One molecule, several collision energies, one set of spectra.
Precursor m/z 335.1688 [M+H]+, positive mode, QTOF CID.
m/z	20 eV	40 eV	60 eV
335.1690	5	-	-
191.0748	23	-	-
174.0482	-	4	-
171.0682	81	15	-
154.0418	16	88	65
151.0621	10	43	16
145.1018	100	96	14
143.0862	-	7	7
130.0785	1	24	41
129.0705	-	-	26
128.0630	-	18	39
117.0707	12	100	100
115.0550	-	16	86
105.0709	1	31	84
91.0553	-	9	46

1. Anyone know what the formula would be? C17H20F2N4O
2. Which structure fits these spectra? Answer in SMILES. Cc1cccc(C2(NC(=O)Nc3cnn(C)c3C(F)F)CCC2)c1
3. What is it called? 1-[5-(difluoromethyl)-1-methyl-1H-pyrazol-4-yl]-3-[1-(3-methylphenyl)cyclobutyl]urea
